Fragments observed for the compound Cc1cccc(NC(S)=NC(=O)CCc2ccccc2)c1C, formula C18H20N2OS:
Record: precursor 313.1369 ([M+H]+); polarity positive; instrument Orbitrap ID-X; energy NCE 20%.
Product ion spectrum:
# Big peaks [above 30% of base peak]
105.070 150.091 181.079
# Mid-size peaks [5-30%]
122.096 133.065 164.053 313.136
